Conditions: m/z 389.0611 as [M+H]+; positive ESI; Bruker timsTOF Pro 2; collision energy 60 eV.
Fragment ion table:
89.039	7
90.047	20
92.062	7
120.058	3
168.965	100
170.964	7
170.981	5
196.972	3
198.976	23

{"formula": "C17H17BrN4O2", "groups": "methoxy, tertiary amine, benzene ring, pyridine, aryl bromide", "smiles": "COc1ccc(Br)cc1CN(C)Cc1nc(-c2ccccn2)no1"}
